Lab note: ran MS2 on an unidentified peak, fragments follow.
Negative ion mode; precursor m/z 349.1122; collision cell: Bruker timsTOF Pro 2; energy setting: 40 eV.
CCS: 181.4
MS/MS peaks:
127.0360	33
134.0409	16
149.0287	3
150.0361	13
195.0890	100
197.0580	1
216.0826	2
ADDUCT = [M-H]-
FORMULA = C16H16F2N4O3
SMILES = c1(N)nnc(C23COCC2CN(C(=O)Cc2c(F)cccc2F)C3)o1
